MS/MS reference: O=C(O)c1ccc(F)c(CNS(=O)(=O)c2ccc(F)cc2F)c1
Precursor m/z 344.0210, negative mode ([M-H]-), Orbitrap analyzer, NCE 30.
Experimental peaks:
m/z (Th)	I	label
196.0564	100
191.9933	84	C6H4F2NO2S-
186.0026	60	C7H5FNO2S-
158.9917	53	C6H4FO2S-
157.9840	29	C6H3FO2S-
280.0248	26	C13H8F2NO2S-
64.9699	19	HO2S-
344.0210	18	C14H9F3NO4S-
95.0299	17	C6H4F-
110.0170	15	C6H3FO-
300.0311	12	C13H9F3NO2S-
298.0353	12
120.0252	10	C7H3FN-
216.0627	10
189.0518	8
212.0514	8
